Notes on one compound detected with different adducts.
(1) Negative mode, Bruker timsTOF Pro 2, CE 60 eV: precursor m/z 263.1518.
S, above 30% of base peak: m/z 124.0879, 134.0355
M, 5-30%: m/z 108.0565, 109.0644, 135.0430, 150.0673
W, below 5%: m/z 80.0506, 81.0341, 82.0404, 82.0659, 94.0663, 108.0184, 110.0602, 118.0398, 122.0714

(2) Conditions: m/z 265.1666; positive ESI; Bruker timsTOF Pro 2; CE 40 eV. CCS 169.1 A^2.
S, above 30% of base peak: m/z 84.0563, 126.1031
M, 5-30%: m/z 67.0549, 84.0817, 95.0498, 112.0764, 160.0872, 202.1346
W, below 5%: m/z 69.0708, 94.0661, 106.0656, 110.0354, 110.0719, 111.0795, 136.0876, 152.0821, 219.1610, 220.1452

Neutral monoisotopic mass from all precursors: 264.1591 from 263.1518 as [M-H]-, 264.1593 from 265.1666 as [M+H]+.
Q: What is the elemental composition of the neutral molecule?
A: C13H20N4O2
Q: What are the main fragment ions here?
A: from the [M+H]+ precursor, 202.1346 C12H16N3+; 126.1031 C6H12N3+; 112.0764 C6H10NO+; 84.0817 C5H10N+; 84.0563 C3H6N3+
Q: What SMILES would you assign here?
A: N(C(=O)C1CCCCC(=O)N1)c1cc(C(C)C)n[nH]1
